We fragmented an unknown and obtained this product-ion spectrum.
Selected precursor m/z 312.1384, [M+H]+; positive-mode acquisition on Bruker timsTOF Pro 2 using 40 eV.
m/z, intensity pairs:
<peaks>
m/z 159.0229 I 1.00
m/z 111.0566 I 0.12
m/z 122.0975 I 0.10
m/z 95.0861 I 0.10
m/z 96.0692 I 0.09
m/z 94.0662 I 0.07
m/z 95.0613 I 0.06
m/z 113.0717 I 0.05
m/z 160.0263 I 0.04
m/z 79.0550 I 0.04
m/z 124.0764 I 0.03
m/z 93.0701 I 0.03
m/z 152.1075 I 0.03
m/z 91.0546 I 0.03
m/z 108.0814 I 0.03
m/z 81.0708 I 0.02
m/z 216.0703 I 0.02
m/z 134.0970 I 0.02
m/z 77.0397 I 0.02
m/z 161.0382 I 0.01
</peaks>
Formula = C14H21N3O3S
Smiles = Cc1c(S(=O)(=O)N2CC3(CCC3)C3COCC32)cnn1C
